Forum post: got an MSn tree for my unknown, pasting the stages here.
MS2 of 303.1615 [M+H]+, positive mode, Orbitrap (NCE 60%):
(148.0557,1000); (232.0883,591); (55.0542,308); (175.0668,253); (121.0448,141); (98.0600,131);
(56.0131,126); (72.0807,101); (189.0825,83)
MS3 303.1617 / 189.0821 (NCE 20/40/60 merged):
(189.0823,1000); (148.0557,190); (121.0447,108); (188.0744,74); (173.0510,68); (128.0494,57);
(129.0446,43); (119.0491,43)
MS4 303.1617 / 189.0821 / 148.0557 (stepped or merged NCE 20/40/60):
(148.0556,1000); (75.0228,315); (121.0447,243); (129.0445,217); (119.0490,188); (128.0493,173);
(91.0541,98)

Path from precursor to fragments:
C16H20FN4O+, minus C5H10N2O gives C11H10FN2+, minus C2H3N gives C9H7FN+
Molecular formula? C16H19FN4O
Canonical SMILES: C1CCN(C(=O)NCc2cc(F)ccc2-n2ccnc2C)C1
